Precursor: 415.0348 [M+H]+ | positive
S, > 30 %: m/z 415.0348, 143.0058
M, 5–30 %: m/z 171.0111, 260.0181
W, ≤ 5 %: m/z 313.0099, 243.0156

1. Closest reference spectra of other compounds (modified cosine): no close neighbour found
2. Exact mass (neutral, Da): 414.0275
3. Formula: C17H16ClFN2O3S2
4. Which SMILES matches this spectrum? COc1ccc(S(=O)(=O)N2CCN=C2SCc2c(F)cccc2Cl)cc1
5. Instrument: Orbitrap ID-X
6. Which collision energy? 20% (normalized)
